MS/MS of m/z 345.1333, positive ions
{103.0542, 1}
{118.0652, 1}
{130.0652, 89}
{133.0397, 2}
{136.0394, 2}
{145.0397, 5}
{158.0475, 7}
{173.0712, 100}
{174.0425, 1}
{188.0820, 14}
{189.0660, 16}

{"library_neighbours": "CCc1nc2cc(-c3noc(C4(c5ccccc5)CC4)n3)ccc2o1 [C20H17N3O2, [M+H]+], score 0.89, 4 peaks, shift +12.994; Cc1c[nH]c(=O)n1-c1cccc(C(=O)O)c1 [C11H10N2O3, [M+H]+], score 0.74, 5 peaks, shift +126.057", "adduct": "[M+H]+", "candidate_formulas": "C17H20ClF3N2 (-2.0 ppm), C12H26ClN2O5P (-2.2 ppm), C14H23F3O4S (-2.6 ppm), C20H16N4O2 (-3.8 ppm), C14H20F4O5 (+3.9 ppm); 39 CHNOPSFCl formulas within 5 ppm", "formula": "C20H16N4O2", "smiles": "CCc1nc2cc(-c3noc(Cc4c[nH]c5ccccc45)n3)ccc2o1", "name": "2-ETHYL-5-{5-[(1H-INDOL-3-YL)METHYL]-1,2,4-OXADIAZOL-3-YL}-1,3-BENZOXAZOLE", "instrument": "Orbitrap ID-X", "collision_energy": "NCE 60"}
